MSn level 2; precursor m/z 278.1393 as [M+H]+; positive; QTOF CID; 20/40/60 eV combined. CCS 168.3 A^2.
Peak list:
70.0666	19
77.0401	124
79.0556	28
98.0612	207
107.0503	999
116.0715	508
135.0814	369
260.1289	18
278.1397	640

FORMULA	C15H19NO4
SMILES	CCOc1ccc(CC(=O)N2CCC(C(=O)O)C2)cc1
NAME	1-[2-(4-ethoxyphenyl)acetyl]pyrrolidine-3-carboxylic acid
